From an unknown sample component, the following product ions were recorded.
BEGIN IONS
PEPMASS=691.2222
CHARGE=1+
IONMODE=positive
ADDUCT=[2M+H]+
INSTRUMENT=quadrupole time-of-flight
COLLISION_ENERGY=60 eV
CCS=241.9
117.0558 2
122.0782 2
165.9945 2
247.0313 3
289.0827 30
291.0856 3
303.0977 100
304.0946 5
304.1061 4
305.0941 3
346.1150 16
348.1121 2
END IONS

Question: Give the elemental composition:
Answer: C13H17F2N5O2S
Question: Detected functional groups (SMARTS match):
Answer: sulfonamide; benzene ring
Question: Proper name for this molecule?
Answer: N-(2,2-difluoroethyl)-3-(1-methyl-1H-1,2,3,4-tetrazol-5-yl)-N-propylbenzene-1-sulfonamide
Question: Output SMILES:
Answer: CCCN(CC(F)F)S(=O)(=O)c1cccc(-c2nnnn2C)c1
